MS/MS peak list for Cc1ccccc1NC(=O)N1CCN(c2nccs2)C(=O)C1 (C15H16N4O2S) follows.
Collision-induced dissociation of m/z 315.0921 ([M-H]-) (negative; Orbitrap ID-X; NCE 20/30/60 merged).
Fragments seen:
mass/charge | 182.0383 | 315.0911 | 99.0016 | 189.0659 | 159.0920 | 189.1024 | 215.0814 | 41.9980 | 82.0292 | 281.1035 | 164.0167 | 106.0657 | 92.0248 | 124.0508 | 70.0292 | 97.9938
Abund | 999 | 799 | 738 | 694 | 386 | 335 | 274 | 238 | 179 | 163 | 116 | 106 | 97 | 92 | 88 | 86
